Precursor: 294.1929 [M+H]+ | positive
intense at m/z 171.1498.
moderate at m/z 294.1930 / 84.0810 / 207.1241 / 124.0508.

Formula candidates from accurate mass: C14H23N5O2 (+1.5 ppm), C11H24FN5O3 (-2.4 ppm), C14H31NOS2 (+3.1 ppm), C9H24ClN9 (+4.4 ppm), C12H22F3N5 (+9.9 ppm); 9 CHNOPSFCl formulas within 10 ppm
Formula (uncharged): C14H23N5O2
What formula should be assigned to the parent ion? C14H24N5O2+
Major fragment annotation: 207.1241 C10H15N4O+; 171.1498 C9H19N2O+; 84.0810 C5H10N+
What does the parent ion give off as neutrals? C4H9NO (morpholine) to 207.1241
Detected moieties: tertiary amine; urea; morpholine; pyrrolidine; pyrazole
Tentative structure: Cn1nccc1NC(=O)N1CCCC1CN1CCOCC1
Name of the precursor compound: N-(1-methyl-1H-pyrazol-5-yl)-2-[(morpholin-4-yl)methyl]pyrrolidine-1-carboxamide
MS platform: Bruker timsTOF Pro 2
CE: 20 eV
CCS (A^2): 170.2
